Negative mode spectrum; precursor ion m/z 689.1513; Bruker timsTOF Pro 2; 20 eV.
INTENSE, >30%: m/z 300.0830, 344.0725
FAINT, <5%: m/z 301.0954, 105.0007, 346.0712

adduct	[2M-H]-
neutral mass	345.0802
formula	C15H20ClNO4S
precursor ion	C30H39Cl2N2O8S2-
fragments	344.0725 C15H19ClNO4S-, 300.0830 C14H19ClNO2S-
groups	carboxylic acid; sulfone; tertiary amine; benzene ring; piperidine; aryl chloride
smiles	O=C(O)CS(=O)(=O)CCN1CCC(c2ccc(Cl)cc2)CC1
